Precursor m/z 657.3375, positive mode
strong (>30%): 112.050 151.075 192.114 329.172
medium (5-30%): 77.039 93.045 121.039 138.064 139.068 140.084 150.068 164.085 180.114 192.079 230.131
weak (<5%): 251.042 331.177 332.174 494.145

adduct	[2M+H]+
formula	C16H20N6O2
fragments	329.172 C16H21N6O2+, 192.114 C10H14N3O+, 180.114 C9H14N3O+, 121.039 C6H5N2O+, 112.050 C4H6N3O+, 93.045 C5H5N2+, 77.039 C6H5+
smiles	Cc1ccnc(C(=O)N2CCC(C3CC3)C2c2n[nH]c(=O)n2C)n1
instrument	Bruker timsTOF Pro 2
collision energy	60 eV
ccs	252.9
